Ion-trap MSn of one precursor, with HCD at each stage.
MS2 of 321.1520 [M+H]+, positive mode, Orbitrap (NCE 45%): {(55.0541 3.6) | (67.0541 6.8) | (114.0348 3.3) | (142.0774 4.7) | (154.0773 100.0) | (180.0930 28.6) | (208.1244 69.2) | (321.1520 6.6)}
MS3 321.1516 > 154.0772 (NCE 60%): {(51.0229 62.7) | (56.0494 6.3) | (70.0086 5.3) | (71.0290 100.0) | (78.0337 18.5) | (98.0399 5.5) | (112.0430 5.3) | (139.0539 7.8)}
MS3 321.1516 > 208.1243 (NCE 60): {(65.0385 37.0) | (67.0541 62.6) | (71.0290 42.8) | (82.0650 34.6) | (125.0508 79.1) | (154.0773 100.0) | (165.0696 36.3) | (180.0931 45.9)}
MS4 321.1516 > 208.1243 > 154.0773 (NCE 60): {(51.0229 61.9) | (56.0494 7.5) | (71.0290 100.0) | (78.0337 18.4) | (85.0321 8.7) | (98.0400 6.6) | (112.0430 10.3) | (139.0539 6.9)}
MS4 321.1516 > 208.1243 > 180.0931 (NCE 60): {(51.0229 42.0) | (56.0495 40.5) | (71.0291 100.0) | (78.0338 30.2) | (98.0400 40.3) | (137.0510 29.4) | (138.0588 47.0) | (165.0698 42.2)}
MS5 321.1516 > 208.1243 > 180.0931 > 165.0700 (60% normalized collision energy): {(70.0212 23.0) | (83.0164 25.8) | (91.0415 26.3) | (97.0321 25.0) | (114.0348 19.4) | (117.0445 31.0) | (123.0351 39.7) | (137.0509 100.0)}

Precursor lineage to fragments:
C16H19F2N4O+ -(C9H10FNO)-> C7H9FN3+
C16H19F2N4O+ -(C5H4FNO)-> C11H15FN3+ -(C4H6)-> C7H9FN3+
C16H19F2N4O+ -(C5H4FNO)-> C11H15FN3+ -(C2H4)-> C9H11FN3+ -(CH3)-> C8H8FN3+
{"formula": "C16H18F2N4O", "smiles": "CCc1ncnc(N2CCC(COc3ccc(F)cn3)C2)c1F"}
